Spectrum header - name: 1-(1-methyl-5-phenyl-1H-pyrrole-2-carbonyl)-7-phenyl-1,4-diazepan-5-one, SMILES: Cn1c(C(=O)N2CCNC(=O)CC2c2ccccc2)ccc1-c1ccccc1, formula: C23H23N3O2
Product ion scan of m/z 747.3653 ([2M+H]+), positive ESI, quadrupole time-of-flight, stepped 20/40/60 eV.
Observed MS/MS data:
<mz_array>184.077 374.187 357.161 173.108 131.050 158.097 246.128 217.098 270.124 272.108</mz_array>
<intensity_array>100 62 8 7 6 5 5 5 5 3</intensity_array>
<ion>"C12H10NO+" "C23H24N3O2+" "C23H21N2O2+" "C11H13N2+" "C9H7O+" "C11H12N+" "" "C12H13N2O2+" "C15H16N3O2+" "C19H14NO+"</ion>
Collision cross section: 264.5
